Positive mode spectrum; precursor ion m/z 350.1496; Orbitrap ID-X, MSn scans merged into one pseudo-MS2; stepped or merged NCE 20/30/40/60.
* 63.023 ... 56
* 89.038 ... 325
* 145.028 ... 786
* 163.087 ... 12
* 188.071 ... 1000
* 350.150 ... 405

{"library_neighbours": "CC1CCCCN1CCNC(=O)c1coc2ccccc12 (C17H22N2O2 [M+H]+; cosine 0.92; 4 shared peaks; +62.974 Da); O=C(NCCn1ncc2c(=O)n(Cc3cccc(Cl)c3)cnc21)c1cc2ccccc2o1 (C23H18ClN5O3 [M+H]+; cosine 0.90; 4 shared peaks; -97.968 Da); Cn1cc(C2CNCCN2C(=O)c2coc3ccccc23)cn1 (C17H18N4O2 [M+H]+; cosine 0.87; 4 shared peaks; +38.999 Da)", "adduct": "[M+H]+", "formula": "C20H19N3O3", "smiles": "Cc1nn(CCNC(=O)c2cc3ccccc3o2)c(C)c1-c1ccco1"}
